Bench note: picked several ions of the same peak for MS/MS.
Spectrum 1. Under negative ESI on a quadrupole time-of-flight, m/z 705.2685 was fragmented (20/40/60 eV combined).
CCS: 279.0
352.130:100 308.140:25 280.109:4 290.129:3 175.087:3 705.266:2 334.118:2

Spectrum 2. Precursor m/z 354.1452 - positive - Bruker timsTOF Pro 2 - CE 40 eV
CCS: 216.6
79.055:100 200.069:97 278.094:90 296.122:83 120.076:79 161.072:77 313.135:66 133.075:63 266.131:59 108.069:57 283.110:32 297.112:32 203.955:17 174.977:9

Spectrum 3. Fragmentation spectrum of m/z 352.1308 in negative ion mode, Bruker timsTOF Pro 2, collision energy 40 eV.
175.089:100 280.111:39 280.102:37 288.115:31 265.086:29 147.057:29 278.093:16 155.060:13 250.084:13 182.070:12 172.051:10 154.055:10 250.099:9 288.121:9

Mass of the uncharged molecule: 353.1379 from 705.2685 as [2M-H]-; 353.1379 from 354.1452 as [M+H]+; 353.1381 from 352.1308 as [M-H]-.
Q: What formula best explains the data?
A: C19H19N3O4
Q: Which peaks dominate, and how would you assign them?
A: from the [M-H]- precursor, 288.115 C18H14N3O-, 280.111 C16H14N3O2-, 280.102 C17H14NO3-, 175.089 C10H11N2O-, 147.057 C8H7N2O-
Q: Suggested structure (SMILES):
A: CN1CCC(=O)Nc2cc(C(=O)NCc3ccc(C(=O)O)cc3)ccc21
